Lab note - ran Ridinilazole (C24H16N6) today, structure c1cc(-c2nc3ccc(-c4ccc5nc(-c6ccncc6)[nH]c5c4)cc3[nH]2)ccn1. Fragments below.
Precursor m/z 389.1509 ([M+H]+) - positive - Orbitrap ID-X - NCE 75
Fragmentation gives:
[258.1027|100,154.0651|88,181.0761|43,284.1059|38,195.0792|33 = C12H9N3+,285.1138|29,389.1508|22 = C24H17N6+,283.0982|12,79.0416|10 = C5H5N+,194.0716|10 = C12H8N3+,245.0948|9,207.0791|9,145.0648|8,311.1165|7 = C19H13N5+,257.0945|7,231.0914|6,105.0446|5,155.0603|5,168.0683|5,180.0685|4]
